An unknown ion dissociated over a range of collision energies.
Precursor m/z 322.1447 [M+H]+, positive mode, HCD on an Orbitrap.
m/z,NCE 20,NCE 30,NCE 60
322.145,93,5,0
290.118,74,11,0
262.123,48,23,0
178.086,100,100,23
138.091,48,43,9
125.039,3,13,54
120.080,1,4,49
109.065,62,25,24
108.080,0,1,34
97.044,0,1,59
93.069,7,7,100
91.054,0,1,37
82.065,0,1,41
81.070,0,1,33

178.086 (C10H12NO2+) rules the low-energy spectrum, and 93.069 (C7H9+) rules the high-energy one.
fragments: 290.118 C16H17FNO3+; 262.123 C15H17FNO2+; 178.086 C10H12NO2+; 138.091 C8H12NO+; 125.039 C7H6FO+; 120.080 C8H10N+; 109.065 C7H9O+; 108.080 C7H10N+
formula: C17H20FNO4
smiles: COC(=O)C1CC12CCN(C(=O)COc1ccc(F)cc1)CC2
